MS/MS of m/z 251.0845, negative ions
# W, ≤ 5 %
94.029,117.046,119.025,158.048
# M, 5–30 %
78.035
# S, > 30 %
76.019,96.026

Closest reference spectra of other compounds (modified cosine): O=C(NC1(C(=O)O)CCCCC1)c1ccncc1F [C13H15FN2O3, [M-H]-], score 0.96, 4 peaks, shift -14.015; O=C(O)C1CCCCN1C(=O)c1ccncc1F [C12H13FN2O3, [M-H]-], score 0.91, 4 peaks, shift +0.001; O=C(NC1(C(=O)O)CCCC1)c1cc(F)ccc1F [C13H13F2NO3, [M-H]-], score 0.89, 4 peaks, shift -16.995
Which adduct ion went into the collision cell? [M-H]-
Molecular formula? C12H13FN2O3
Enter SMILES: O=C(NC1(C(=O)O)CCCC1)c1ccncc1F
Instrument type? Bruker timsTOF Pro 2
Energy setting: 60 eV
